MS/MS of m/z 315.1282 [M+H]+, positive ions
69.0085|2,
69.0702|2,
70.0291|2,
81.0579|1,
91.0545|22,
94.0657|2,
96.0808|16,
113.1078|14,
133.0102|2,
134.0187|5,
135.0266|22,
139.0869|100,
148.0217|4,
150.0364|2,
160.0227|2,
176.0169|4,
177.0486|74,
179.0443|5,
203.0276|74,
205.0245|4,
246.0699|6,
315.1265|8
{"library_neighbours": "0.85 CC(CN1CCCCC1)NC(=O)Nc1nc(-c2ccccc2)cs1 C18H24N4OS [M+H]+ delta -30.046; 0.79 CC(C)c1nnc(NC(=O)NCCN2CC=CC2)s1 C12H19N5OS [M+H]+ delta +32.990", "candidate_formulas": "C16H24ClO2P (+2.2 ppm), C16H18N4OS (+2.5 ppm), C8H22N6O3S2 (+4.6 ppm), C10H20F2N4O3S (-4.8 ppm), C16H15FN4O2 (+9.6 ppm); 45 CHNOPSFCl formulas within 10 ppm", "formula": "C16H18N4OS", "fragments": "246.0699 C12H12N3OS+, 203.0276 C10H7N2OS+, 177.0486 C9H9N2S+, 139.0869 C7H11N2O+, 113.1078 C6H13N2+, 96.0808 C6H10N+", "smiles": "n1cc(-c2ccccc2)sc1NC(=O)NCCN1CC=CC1", "instrument": "Bruker timsTOF Pro 2", "collision_energy": "20/40/60 eV combined", "ccs": "177.8"}
